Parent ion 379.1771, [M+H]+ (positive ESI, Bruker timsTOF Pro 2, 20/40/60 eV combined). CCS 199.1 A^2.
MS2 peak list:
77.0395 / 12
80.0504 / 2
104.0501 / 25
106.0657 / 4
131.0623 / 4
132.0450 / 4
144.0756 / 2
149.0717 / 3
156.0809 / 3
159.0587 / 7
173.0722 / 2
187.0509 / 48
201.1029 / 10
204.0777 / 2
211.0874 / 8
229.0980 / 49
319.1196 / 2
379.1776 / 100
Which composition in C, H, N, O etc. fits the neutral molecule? C21H22N4O3. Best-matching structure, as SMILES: CCCOc1cn(-c2ccccc2)nc1C(=O)N1CCOc2ncc(C)cc21.
